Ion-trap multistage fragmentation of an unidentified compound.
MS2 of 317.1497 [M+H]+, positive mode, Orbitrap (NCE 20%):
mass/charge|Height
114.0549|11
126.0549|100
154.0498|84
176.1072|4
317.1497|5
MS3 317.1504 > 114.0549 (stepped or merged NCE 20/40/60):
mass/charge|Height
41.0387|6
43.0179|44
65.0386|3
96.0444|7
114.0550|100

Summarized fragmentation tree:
C17H21N2O4+ -(C12H13NO2)-> C5H8NO2+
Top-ranked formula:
C17H20N2O4
Any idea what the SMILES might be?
COc1cccc2c1N(C(=O)COCc1cc(C)on1)CCC2
